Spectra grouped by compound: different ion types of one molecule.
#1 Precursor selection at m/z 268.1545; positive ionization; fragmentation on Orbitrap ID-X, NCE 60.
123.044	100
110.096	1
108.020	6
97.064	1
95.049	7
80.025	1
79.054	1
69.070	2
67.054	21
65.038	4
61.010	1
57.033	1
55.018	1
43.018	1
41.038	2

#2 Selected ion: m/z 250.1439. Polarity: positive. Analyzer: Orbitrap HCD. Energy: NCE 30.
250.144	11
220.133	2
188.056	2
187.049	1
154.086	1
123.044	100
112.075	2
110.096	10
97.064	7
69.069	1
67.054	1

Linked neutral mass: 267.1472 from 268.1545 as [M+H]+; 267.1472 from 250.1439 as [M+H-H2O]+
Question: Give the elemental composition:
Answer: C14H21NO4
Question: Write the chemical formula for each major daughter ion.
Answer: from the [M+H-H2O]+ precursor, 123.044 C7H7O2+, 110.096 C7H12N+, 97.064 C6H9O+
Question: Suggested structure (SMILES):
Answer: CCc1occc1C(=O)N(C)CC1(O)CCOCC1
